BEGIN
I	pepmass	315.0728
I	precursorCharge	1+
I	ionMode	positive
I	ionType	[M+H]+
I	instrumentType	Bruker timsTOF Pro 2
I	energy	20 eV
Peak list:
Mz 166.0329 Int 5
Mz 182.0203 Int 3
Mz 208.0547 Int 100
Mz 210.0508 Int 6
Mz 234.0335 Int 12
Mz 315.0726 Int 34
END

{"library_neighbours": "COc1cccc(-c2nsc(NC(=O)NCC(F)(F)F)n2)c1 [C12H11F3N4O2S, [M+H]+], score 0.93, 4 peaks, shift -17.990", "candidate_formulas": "C12H12F2N4O2S (+2.0 ppm), C10H17F2N2O3PS (-3.3 ppm), C8H12F2N4O7 (-6.0 ppm), C13H21Cl2FOS (-6.0 ppm), C12H7FN8O2 (-6.6 ppm); 73 CHNOPSFCl formulas within 10 ppm", "formula": "C12H12F2N4O2S", "fragments": "234.0335 C10H8N3O2S+", "smiles": "n1sc(NC(=O)NCC(F)F)nc1-c1cccc(OC)c1"}
